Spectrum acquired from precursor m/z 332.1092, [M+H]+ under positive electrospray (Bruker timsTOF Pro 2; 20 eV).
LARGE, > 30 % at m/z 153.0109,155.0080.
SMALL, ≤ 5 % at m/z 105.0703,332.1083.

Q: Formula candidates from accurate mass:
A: C8H13F4N7O3 (+1.0 ppm), C8H22ClN7OS2 (+1.0 ppm), C15H22ClNO3S (+3.1 ppm), C13H15F6NO2 (+3.7 ppm), C16H14F5NO (+7.2 ppm); 64 CHNOPSFCl formulas within 10 ppm
Q: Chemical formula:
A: C15H22ClNO3S
Q: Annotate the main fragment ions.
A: 153.0109 C8H6ClO+
Q: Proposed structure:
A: CCN(C(=O)c1ccc(Cl)cc1C)C(C)CS(=O)(=O)CC
Q: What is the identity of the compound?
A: 4-chloro-N-[1-(ethanesulfonyl)propan-2-yl]-N-ethyl-2-methylbenzamide
